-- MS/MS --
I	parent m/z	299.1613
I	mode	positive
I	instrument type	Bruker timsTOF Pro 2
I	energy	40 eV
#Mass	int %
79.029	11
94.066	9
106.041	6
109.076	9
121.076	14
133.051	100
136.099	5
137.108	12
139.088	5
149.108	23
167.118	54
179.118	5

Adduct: [M+H]+
Neutral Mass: 298.1542
Formula: C15H18N6O
Fragments: 167.118 C9H15N2O+, 149.108 C9H13N2+, 137.108 C8H13N2+, 133.051 C6H5N4+, 121.076 C7H9N2+
Smiles: CCn1cc(C2OCCC2CNc2nccnc2C#N)cn1
